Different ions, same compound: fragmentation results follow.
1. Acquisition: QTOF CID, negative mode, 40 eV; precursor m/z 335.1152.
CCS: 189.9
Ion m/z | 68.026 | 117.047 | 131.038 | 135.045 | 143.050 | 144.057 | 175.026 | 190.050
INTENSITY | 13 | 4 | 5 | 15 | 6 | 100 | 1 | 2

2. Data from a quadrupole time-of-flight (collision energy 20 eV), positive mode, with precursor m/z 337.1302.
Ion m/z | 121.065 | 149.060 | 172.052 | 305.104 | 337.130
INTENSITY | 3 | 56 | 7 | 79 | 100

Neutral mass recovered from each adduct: 336.1225 from 335.1152 as [M-H]-; 336.1229 from 337.1302 as [M+H]+.
Provide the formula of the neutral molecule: C18H16N4O3. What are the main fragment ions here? from the [M-H]- precursor, 144.057 C8H6N3-; 135.045 C8H7O2-; 68.026 C2H2N3-. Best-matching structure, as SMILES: COC(=O)c1ccc(CNC(=O)c2ccc(-n3cncn3)cc2)cc1.
